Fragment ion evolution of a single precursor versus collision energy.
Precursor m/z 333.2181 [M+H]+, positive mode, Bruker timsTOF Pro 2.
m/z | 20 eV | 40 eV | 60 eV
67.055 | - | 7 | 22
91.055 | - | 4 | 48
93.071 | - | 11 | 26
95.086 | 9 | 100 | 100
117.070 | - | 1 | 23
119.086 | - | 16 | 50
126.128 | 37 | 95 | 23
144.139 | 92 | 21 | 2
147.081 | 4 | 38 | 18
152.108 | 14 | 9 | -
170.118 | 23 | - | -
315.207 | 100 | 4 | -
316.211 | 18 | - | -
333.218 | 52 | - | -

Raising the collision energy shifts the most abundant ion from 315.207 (C19H27N2O2+) to 95.086 (C7H11+).
Question: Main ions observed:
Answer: 315.207 C19H27N2O2+, 170.118 C9H16NO2+, 152.108 C9H14NO+, 147.081 C10H11O+, 144.139 C8H18NO+, 126.128 C8H16N+, 119.086 C9H11+, 117.070 C9H9+
Question: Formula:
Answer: C19H28N2O3
Question: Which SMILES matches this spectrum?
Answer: Cc1cccc2c1OCC(NC(=O)N(C)CC1CCCCC1O)C2
